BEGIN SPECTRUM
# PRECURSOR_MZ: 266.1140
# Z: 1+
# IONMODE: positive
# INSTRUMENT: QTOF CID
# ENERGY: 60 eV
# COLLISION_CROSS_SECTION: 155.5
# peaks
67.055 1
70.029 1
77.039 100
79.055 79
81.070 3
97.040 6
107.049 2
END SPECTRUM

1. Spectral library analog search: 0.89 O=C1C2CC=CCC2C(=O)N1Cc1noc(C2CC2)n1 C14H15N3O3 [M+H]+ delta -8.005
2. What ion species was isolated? [M+H]+
3. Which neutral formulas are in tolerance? C12H15N3O4 (+1.8 ppm), C9H16FN3O5 (-2.5 ppm), C13H11N7 (-3.3 ppm), C10H20NO5P (-4.5 ppm); 16 CHNOPSFCl formulas within 10 ppm
4. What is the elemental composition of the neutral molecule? C12H15N3O4
5. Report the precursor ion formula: C12H16N3O4+
6. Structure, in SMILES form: CC(NC(=O)C1(C(=O)O)CC=CCC1)c1ncon1
